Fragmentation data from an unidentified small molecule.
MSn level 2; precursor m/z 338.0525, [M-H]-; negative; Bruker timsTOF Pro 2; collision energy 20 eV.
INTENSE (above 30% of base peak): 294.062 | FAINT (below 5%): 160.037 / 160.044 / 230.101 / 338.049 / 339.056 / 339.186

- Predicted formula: C15H17NO4S2
- Record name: 2-[1-(1-benzothiophene-3-sulfonyl)piperidin-2-yl]acetic acid
- Resolved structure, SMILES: O=C(O)CC1CCCCN1S(=O)(=O)c1csc2ccccc12
